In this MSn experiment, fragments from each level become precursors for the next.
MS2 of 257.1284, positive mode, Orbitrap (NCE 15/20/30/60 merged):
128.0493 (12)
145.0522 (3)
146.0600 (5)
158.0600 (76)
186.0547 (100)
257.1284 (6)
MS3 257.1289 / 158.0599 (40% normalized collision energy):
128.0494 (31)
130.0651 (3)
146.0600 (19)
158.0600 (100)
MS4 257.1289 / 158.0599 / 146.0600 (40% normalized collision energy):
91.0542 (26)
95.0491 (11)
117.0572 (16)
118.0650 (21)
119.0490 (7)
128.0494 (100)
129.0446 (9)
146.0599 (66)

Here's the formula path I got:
C15H17N2O2+, minus C5H9NO gives C10H8NO+, minus C gives C9H8NO+
Adduct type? [M+H]+
Neutral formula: C15H16N2O2
Connectivity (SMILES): CC1CN(C(=O)COc2cccc3cccnc23)C1
